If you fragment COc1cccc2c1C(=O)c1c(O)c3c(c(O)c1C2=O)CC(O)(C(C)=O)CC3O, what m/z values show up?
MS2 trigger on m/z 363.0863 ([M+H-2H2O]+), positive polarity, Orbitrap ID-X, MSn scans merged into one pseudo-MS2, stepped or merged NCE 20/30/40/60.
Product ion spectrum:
big peaks (> 30 %): [306.0522	321.0756	363.0860]
mid-size peaks (5–30 %): [43.0176	135.0438	247.0758	249.0544]
